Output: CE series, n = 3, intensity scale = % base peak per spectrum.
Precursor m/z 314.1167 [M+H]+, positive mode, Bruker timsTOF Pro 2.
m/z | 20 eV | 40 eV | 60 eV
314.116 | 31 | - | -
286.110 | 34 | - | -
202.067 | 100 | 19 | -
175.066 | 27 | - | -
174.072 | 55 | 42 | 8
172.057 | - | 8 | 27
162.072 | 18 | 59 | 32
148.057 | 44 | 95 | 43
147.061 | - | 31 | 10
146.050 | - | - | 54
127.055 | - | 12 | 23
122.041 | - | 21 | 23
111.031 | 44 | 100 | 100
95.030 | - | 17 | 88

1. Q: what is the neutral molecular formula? C14H12FN7O
2. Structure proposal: c1cc(-n2nnc(C(=O)Nc3nnc[nH]3)c2C2CC2)ccc1F
3. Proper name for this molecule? 5-cyclopropyl-1-(4-fluorophenyl)-N-(4H-1,2,4-triazol-3-yl)-1H-1,2,3-triazole-4-carboxamide
